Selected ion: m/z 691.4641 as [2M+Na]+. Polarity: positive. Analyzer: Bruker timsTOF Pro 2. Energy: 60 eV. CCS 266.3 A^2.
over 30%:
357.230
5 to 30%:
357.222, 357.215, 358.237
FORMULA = C18H30N4O2
